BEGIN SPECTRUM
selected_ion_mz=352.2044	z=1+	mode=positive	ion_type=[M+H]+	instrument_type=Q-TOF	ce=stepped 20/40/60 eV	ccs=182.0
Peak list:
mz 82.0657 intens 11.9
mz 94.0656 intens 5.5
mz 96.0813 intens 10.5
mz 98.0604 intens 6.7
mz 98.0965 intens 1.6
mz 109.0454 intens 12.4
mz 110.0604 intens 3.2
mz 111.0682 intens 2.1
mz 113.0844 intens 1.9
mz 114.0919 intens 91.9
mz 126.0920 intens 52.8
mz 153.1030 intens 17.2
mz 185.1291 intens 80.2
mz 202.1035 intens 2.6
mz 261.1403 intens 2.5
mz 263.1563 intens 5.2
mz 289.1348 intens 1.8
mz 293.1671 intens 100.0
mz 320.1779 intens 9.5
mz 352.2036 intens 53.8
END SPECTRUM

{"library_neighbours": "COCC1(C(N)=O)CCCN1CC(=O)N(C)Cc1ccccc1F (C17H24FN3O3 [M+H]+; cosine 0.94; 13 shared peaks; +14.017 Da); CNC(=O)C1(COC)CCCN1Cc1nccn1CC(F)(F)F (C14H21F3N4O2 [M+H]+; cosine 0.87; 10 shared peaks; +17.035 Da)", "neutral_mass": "351.1958", "candidate_formulas": "C16H23F2N7 (-3.4 ppm), C18H26FN3O3 (+3.7 ppm), C18H26F5N (-4.0 ppm), C26H25N (-4.5 ppm); 34 CHNOPSFCl formulas within 10 ppm", "formula": "C18H26FN3O3", "diagnostic_ions": "109.0454 = fluorobenzyl", "smiles": "CNC(=O)C1(COC)CCCN1CC(=O)N(C)Cc1ccccc1F"}
